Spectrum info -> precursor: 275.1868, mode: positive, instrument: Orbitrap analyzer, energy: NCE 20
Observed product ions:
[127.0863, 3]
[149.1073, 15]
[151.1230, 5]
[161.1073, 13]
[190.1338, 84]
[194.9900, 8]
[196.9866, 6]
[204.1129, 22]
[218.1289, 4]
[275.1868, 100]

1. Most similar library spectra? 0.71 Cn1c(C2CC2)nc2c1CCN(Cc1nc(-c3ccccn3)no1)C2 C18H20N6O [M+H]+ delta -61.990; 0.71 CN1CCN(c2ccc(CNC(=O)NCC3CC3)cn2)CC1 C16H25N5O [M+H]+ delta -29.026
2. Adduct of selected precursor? [M+H]+
3. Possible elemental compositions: C15H22N4O (+0.6 ppm), C15H30S2 (+2.3 ppm), C12H23FN4O2 (-3.6 ppm)
4. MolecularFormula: C15H22N4O
5. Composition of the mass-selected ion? C15H23N4O+
6. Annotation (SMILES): C=CCNC(=O)CN1CCc2ccnc(N(C)C)c2C1
